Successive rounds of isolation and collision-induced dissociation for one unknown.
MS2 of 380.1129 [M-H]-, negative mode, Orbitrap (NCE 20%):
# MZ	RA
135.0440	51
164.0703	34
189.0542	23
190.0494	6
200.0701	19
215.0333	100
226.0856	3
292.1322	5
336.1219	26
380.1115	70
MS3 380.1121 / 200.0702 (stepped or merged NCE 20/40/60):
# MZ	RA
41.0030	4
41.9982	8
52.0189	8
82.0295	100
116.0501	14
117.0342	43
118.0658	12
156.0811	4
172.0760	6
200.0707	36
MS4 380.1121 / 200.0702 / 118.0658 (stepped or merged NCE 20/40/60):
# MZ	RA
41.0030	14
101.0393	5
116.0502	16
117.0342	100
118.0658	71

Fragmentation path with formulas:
C21H18NO6-, minus C9H8O4 gives C12H10NO2-, minus C4H2O2 gives C8H8N-
FORMULA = C21H19NO6
SMILES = Cc1c(CC(=O)NC(Cc2ccccc2)C(=O)O)c(=O)oc2cc(O)ccc12
NAME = EiM07-28439
